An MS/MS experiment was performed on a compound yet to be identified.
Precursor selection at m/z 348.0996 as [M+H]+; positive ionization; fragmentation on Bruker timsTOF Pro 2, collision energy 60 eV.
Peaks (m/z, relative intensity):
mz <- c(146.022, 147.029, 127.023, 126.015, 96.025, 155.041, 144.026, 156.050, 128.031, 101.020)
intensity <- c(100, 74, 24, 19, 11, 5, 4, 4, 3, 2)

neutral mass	347.0915
precursor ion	C14H17F3N3O2S+
fragments	146.022 C6H3F3N+; 128.031 C6H4F2N+; 126.015 C6H2F2N+
formula	C14H16F3N3O2S
rdbe	7
groups	nitrile, sulfonamide, pyridine, trifluoromethyl
smiles	CC(C1CC1)N(CCC#N)S(=O)(=O)c1ccc(C(F)(F)F)nc1
